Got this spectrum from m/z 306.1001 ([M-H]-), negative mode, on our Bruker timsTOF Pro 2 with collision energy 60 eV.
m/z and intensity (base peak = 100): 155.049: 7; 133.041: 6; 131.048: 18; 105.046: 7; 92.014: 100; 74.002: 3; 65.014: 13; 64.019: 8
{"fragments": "133.041 C7H5N2O-; 105.046 C6H5N2-; 65.014 C3HN2-", "formula": "C16H13N5O2", "groups": "amide; benzene ring; furan; pyrazole", "smiles": "Cn1ncc2ccc(NC(=O)c3cc(-c4ccco4)[nH]n3)cc21"}
